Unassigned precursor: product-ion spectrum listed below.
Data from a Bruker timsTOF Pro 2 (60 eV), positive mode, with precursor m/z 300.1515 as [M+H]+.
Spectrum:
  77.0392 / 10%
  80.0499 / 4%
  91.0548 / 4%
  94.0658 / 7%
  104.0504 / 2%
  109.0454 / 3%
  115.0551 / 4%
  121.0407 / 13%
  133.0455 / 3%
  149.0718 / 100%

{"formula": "C17H18FN3O", "groups": "amide, benzene ring, pyrazole, aryl fluoride", "smiles": "O=C(NC1CC1c1cccc(F)c1)c1[nH]nc2c1CCCC2", "name": "N-[(1R,2S)-2-(3-fluorophenyl)cyclopropyl]-4,5,6,7-tetrahydro-2H-indazole-3-carboxamide"}
